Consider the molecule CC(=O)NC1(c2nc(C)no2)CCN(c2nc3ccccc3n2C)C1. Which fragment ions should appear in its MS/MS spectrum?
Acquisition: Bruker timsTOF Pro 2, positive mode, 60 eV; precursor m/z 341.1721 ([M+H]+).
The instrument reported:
(83.0248 10)
(119.0609 27)
(131.0611 30)
(132.0684 34)
(133.0712 30)
(146.0728 23)
(147.0789 15)
(148.0876 29)
(158.0719 12)
(160.0877 100)
(171.0854 9)
(172.0876 15)
(183.0806 50)
(186.0977 15)
(188.1186 11)
(198.0987 58)
